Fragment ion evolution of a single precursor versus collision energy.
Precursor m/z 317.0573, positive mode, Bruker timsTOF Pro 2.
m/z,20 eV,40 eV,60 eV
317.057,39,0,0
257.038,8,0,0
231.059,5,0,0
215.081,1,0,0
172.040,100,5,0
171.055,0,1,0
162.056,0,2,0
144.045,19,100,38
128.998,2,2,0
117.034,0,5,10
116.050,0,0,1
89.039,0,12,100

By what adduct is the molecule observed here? [M+H]+. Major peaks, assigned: 144.045 C9H6NO+. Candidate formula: C13H11F3N2O2S. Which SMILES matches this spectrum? O=C(NCCSC(F)(F)F)c1cc2ccccc2c(=O)[nH]1.
